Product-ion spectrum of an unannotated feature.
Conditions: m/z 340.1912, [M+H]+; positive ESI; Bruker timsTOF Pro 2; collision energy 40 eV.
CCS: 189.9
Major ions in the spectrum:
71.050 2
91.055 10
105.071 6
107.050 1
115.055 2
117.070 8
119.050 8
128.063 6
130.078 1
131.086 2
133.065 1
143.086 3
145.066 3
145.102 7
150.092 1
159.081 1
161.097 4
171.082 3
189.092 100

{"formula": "C21H25NO3", "groups": "amide; phenol; benzene ring", "smiles": "c1ccc(C2CCCOC2)cc1C(=O)Nc1cc(C(C)C)ccc1O"}
